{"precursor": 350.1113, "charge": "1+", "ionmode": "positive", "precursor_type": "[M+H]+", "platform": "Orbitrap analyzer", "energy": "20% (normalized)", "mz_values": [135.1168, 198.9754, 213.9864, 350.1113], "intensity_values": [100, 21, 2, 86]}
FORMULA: C18H24BrNO
GROUPS: methoxy, secondary amine, benzene ring, aryl bromide
SMILES: COc1ccc(Br)cc1CNC12CC3CC(CC(C3)C1)C2
NAME: ABMA
